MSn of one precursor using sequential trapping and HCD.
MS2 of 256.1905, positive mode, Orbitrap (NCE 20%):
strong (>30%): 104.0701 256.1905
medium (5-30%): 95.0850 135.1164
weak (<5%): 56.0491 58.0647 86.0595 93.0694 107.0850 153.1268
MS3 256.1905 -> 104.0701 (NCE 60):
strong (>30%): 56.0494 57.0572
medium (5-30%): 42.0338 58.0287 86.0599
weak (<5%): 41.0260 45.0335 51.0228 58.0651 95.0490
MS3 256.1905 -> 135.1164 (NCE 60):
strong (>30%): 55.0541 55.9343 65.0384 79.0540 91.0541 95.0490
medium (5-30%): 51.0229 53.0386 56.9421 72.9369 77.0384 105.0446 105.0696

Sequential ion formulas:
C14H26NO3+ -(C10H16O)-> C4H10NO2+
C14H26NO3+ -(C4H11NO3)-> C10H15+
- Adduct: [M+H]+
- Molecular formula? C14H25NO3
- Tentative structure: C=C(C)C1CCC(C)(O)C([N+]2([O-])CCOCC2)C1
